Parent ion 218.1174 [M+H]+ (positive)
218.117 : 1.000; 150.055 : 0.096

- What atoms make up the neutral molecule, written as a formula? C13H15NO2
- Product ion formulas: 150.055 C8H8NO2+
- DBE: 7
- Groups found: carboxylic acid; pyridine
- Annotation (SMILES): c1cncc(C2(C(=O)O)CC3(CCC3)C2)c1
- Instrument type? Orbitrap ID-X
- Which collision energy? NCE 20
